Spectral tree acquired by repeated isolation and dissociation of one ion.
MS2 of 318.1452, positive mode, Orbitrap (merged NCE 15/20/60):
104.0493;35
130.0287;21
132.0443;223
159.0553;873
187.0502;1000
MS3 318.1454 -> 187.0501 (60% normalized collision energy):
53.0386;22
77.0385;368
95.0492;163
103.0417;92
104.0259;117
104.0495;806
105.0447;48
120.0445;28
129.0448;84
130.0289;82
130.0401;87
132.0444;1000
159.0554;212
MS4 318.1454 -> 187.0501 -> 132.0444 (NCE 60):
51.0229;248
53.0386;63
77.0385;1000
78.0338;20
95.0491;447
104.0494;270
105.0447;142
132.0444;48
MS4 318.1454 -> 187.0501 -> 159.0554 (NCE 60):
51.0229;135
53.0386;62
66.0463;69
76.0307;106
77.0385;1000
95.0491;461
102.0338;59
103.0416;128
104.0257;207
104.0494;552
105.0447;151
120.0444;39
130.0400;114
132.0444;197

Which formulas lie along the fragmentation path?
C16H20N3O4+ -(C6H13NO2)-> C10H7N2O2+ -(C2HNO)-> C8H6NO+
C16H20N3O4+ -(C6H13NO2)-> C10H7N2O2+ -(CO)-> C9H7N2O+
Precursor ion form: [M+H]+
Empirical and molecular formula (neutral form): C16H19N3O4
Structure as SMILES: CC(C)CC(NC(=O)Cn1ncc2ccccc2c1=O)C(=O)O
